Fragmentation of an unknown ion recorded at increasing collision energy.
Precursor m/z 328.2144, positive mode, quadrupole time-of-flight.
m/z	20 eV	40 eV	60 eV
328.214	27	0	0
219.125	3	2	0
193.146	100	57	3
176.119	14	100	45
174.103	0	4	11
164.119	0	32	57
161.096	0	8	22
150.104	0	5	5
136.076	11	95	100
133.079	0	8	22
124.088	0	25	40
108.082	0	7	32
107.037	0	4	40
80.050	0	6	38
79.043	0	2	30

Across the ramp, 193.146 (C10H17N4+) is the base peak at the low end and 136.076 (C8H10NO+) at the high end.
ADDUCT	[M+H]+
FRAGMENTS	193.146 C10H17N4+, 176.119 C10H14N3+, 174.103 C10H12N3+, 164.119 C9H14N3+, 136.076 C8H10NO+, 133.079 C8H9N2+, 124.088 C6H10N3+, 108.082 C7H10N+
FORMULA	C18H25N5O
SMILES	CCCc1[nH]ccc1C(=O)N1CCCC1c1ccc(N(C)C)nn1
